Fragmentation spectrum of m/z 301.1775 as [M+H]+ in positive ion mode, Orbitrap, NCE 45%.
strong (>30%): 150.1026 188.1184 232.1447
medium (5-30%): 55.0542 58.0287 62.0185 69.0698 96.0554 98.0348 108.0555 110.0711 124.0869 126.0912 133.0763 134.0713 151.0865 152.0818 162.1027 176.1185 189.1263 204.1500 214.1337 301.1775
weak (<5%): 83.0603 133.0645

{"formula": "C15H20N6O", "smiles": "Cc1cc(NCC2CCC(c3ncn[nH]3)O2)nc(C2CC2)n1"}
